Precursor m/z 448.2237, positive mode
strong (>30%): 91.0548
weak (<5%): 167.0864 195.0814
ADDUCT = [M+H]+
CANDIDATE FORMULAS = C26H29N3O4 (+1.4 ppm), C22H33F3NO3P (+3.1 ppm), C21H38NO5PS (-9.9 ppm); 137 CHNOPSFCl formulas within 10 ppm
FORMULA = C26H29N3O4
FRAGMENTS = 195.0814 C14H11O+, 91.0548 C7H7+
DIAGNOSTIC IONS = 91.0548 = benzyl/tropylium
SMILES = COc1cc(CN(C)C(=O)c2cc(N3CCOCC3)ccn2)ccc1OCc1ccccc1
INSTRUMENT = Bruker timsTOF Pro 2
COLLISION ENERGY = 40 eV
CCS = 204.6
